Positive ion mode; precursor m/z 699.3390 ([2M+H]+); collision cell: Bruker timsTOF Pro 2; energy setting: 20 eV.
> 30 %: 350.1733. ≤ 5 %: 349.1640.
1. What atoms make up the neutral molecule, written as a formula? C18H19N7O
2. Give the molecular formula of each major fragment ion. 350.1733 C18H20N7O+
3. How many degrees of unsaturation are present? 13
